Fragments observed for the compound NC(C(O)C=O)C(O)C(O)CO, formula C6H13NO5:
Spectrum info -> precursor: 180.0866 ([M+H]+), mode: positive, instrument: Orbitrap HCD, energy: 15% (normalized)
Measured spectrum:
60.044:24 72.044:39 84.044:39 85.028:12 96.044:4 97.028:3 98.060:8 102.054:3 114.055:5 126.054:11 127.038:4 144.065:26 162.076:100 180.086:8
